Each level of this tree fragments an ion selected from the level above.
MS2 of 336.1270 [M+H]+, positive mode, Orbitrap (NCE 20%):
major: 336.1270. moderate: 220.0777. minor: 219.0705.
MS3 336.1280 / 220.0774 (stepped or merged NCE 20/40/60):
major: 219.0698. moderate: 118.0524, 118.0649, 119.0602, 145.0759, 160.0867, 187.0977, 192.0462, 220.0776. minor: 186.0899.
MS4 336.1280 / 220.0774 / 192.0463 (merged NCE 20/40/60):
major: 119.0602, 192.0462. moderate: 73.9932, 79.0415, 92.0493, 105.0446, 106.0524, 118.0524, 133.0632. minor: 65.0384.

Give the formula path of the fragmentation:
C18H18N5S+, minus C8H6N gives C10H12N4S+, minus C2H4 gives C8H8N4S+
FORMULA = C18H17N5S
SMILES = CCn1c(SCc2ccccc2C#N)nnc1-c1ccc(N)cc1
